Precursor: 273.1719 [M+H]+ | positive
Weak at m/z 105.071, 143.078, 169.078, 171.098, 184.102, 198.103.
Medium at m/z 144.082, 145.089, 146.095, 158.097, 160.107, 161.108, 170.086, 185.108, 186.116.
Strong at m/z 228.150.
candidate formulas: C12H21FN4O2 (-0.8 ppm), C15H20N4O (+3.4 ppm), C14H24O5 (+8.3 ppm), C12H24N4OS (-9.0 ppm); 11 CHNOPSFCl formulas within 10 ppm
formula: C15H20N4O
precursor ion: C15H21N4O+
neutral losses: CH3NO (formamide (or NH3 + CO)) to 228.150
smiles: Cc1cc(C)cc(-n2nc(NC(C)C(N)=O)cc2C)c1
instrument: Bruker timsTOF Pro 2
collision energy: 40 eV
ccs: 169.2
